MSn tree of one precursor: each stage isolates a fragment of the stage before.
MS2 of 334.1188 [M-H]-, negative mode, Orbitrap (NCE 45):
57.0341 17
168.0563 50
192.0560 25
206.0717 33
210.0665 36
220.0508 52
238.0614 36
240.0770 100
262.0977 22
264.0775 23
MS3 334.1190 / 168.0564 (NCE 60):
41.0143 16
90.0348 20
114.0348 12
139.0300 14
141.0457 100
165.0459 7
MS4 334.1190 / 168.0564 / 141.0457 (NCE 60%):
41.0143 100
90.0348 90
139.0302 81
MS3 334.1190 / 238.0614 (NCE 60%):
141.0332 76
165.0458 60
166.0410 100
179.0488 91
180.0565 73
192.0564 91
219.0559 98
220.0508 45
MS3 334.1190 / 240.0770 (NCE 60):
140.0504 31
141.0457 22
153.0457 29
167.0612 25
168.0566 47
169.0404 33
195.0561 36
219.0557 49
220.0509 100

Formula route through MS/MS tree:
C19H16N3O3-, minus C6H8O gives C13H8N3O2-
C19H16N3O3-, minus C6H6O gives C13H10N3O2-
1. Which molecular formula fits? C19H17N3O3
2. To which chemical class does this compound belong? Organoheterocyclic compounds > Diazanaphthalenes > Benzodiazines
3. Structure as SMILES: Cc1ccc(CNc2ncnc3ccc(-c4ccc(CO)o4)cc23)o1
